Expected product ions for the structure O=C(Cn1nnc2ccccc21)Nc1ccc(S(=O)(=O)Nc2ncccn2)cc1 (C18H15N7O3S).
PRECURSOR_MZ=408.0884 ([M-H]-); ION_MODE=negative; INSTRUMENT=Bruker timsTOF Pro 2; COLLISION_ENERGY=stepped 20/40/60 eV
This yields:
	408.0896 (100) = C18H14N7O3S-
	251.0946 (67) = C14H11N4O-
	118.0413 (26) = C6H4N3-
	77.0405 (12) = C6H5-
	211.0632 (11)
	104.0508 (10) = C7H6N-
	275.0243 (7) = C11H7N4O3S-
	250.0849 (5)
	118.0301 (4) = C7H4NO-
	132.0565 (3) = C7H6N3-
